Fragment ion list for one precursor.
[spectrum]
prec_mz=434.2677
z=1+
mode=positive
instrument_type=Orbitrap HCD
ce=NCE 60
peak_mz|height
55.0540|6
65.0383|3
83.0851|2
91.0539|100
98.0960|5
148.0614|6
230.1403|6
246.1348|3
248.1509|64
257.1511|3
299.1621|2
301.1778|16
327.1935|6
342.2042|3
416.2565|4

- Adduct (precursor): [M+H]+
- Composition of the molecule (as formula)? C24H31N7O
- Annotation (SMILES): C1CN(C(=O)c2nc(N3CCC(C)CC3)c3cnn(C)c3n2)CCN1Cc1ccccc1
